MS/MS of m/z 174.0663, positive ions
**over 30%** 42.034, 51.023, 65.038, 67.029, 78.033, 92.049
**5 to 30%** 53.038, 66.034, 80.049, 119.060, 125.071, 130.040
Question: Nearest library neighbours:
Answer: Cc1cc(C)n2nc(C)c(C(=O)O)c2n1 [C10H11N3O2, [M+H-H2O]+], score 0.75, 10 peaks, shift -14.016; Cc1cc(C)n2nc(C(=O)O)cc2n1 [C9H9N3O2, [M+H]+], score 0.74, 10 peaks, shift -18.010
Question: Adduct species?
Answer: [M+H-H2O]+
Question: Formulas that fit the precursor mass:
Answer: C9H9N3O2 (+0.6 ppm)
Question: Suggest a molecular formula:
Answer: C9H9N3O2
Question: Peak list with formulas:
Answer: 130.040 C7H4N3+
Question: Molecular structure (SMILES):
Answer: Cc1cc(C)n2ncc(C(=O)O)c2n1
Question: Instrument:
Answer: Orbitrap ID-X
Question: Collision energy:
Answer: NCE 60
